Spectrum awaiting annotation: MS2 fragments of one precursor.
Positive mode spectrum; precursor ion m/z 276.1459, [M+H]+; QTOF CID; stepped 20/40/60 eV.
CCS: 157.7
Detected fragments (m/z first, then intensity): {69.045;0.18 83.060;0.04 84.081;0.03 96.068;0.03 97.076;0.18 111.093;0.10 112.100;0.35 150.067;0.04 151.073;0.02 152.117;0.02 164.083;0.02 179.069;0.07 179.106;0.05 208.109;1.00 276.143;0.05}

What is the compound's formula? C13H17N5O2
Which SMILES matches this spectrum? CCN1CCN(C(=O)c2ccon2)CC1c1ncc[nH]1
Name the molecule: 1-ethyl-2-(1H-imidazol-2-yl)-4-(1,2-oxazole-3-carbonyl)piperazine
